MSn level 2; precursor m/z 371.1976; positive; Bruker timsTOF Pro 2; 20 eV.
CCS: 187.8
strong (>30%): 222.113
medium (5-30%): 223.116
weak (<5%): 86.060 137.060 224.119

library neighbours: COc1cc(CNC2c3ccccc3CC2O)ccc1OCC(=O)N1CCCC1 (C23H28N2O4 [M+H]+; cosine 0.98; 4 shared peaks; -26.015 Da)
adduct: [M+H]+
formula: C21H26N2O4
precursor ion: C21H27N2O4+
smiles: CCNC(=O)COc1ccc(CNC2c3ccccc3CC2O)cc1OC
name: N-ethyl-2-[4-({[(1S,2R)-2-hydroxy-2,3-dihydro-1H-inden-1-yl]amino}methyl)-2-methoxyphenoxy]acetamide
